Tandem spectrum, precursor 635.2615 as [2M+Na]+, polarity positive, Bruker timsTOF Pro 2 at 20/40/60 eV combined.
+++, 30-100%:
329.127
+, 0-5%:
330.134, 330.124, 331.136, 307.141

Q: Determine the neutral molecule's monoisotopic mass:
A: 306.1368
Q: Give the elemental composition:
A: C19H18N2O2
